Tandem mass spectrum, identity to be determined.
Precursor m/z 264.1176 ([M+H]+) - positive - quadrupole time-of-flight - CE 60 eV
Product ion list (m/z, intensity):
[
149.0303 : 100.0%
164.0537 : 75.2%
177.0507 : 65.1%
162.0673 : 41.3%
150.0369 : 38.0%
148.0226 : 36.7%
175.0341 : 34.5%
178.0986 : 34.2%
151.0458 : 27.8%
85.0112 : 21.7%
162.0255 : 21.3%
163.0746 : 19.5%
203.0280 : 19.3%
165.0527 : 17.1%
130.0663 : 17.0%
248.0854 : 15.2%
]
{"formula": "C13H17N3OS", "rdbe": "7", "smiles": "C(C)c1csc(-c2c(CC)c(CC)n[nH]c2=O)n1"}
